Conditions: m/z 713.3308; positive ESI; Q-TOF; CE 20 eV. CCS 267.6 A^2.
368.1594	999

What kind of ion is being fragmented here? [2M+Na]+. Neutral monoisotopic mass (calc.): 345.1689. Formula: C18H23N3O4. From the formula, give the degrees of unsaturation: 9.
